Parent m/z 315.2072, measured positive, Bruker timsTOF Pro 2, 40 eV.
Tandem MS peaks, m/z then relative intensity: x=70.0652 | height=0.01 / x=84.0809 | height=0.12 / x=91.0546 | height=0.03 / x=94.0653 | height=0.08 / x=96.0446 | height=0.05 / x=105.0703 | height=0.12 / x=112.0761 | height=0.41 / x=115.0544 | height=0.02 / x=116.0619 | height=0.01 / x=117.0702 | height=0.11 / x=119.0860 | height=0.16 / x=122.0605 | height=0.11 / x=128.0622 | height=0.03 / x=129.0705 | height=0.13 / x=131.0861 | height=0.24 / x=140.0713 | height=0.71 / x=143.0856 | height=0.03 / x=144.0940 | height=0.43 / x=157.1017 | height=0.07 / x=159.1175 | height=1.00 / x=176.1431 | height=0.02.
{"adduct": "[M+H]+", "neutral_mass": "314.1994", "precursor_ion": "C19H27N2O2+", "fragments": "159.1175 C12H15+, 144.0940 C11H12+, 140.0713 C7H10NO2+, 131.0861 C10H11+, 112.0761 C6H10NO+", "diagnostic_ions": "84.0809 = tetrahydropyridinium (piperidine type)", "formula": "C19H26N2O2", "rdbe": "8", "groups": "amide; lactam; benzene ring; pyrrolidine", "smiles": "Cc1ccc(C2CCCN2C(=O)C2CCN(C)C(=O)C2)cc1C", "name": "4-[2-(3,4-dimethylphenyl)pyrrolidine-1-carbonyl]-1-methylpiperidin-2-one"}
